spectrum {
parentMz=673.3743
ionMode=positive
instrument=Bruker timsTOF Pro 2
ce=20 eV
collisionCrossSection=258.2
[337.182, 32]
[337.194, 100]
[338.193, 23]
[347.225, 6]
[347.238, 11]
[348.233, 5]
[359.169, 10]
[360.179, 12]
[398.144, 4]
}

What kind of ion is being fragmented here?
[2M+H]+
Empirical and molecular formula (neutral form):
C21H24N2O2
